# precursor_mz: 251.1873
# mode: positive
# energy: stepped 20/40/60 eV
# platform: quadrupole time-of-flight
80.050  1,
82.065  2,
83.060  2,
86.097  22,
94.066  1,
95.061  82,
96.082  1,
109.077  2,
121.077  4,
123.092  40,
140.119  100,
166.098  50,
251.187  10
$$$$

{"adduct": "[M+H]+", "formula": "C13H22N4O", "smiles": "C1CCC(NC(=O)NCCCc2cn[nH]c2C)C1"}
